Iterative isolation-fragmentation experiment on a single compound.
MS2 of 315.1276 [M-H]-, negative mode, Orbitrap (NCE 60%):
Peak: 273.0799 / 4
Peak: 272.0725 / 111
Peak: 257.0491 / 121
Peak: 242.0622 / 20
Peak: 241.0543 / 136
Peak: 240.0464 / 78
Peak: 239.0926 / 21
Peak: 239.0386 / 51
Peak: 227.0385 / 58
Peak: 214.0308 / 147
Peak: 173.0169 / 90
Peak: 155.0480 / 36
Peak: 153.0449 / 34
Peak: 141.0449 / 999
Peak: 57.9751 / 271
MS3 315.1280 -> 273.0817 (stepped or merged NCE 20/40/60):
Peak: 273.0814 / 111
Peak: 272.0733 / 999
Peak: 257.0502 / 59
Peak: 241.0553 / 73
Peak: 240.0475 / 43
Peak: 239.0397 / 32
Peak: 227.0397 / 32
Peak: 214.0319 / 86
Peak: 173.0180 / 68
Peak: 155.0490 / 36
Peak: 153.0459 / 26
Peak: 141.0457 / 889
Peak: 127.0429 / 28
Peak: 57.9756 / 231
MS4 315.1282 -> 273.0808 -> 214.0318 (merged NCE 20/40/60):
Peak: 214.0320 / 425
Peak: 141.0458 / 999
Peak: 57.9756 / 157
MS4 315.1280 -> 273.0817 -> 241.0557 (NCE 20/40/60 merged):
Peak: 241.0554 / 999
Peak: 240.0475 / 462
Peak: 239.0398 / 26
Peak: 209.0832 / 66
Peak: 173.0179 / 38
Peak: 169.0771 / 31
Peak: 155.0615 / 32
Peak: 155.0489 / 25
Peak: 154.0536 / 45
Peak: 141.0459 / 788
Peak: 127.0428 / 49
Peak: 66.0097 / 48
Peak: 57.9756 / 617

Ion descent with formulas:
C16H19N4OS- -(C3H6)-> C13H13N4OS- -(C3H7O)-> C10H6N4S-
C16H19N4OS- -(C3H6)-> C13H13N4OS- -(CH4O)-> C12H9N4S-
formula: C16H20N4OS
smiles: CC(C)Sc1nnc(-c2c[nH]c3ccccc23)n1CCOC
